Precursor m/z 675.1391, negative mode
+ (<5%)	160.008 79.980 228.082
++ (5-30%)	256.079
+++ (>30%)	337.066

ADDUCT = [2M-H]-
NEUTRAL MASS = 338.0737
FORMULA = C15H15FN2O4S
FRAGMENTS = 160.008 C5H6NO3S-; 79.980 H2NO2S-
GROUPS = amide; sulfonamide; benzene ring; furan; aryl fluoride
SMILES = C(=O)(Nc1ccc(C2CC2)c(F)c1)c1cc(S(N)(=O)=O)c(C)o1
INSTRUMENT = Bruker timsTOF Pro 2
COLLISION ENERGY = 40 eV
CCS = 254.6
